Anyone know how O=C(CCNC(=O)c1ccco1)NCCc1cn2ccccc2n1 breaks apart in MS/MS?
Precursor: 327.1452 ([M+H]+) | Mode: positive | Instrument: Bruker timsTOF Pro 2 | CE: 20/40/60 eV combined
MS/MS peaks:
78.034 8%, 95.013 47%, 112.040 5%, 124.040 10%, 133.077 21%, 145.077 100%, 162.103 30%, 166.051 4%, 198.103 8%, 216.114 10%, 309.134 4%, 327.146 78%
